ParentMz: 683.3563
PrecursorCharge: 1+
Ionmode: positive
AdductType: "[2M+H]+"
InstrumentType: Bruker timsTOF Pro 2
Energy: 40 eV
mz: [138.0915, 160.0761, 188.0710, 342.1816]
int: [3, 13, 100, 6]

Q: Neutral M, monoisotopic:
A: 341.1739
Q: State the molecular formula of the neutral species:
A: C19H23N3O3
Q: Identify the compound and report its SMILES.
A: C12CCCCC1(NC(=O)CN1CCc3ccccc3C1=O)CC(=O)N2
Q: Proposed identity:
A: rac-N-[(3aR,7aS)-2-oxo-octahydro-1H-indol-3a-yl]-2-(1-oxo-1,2,3,4-tetrahydroisoquinolin-2-yl)acetamide
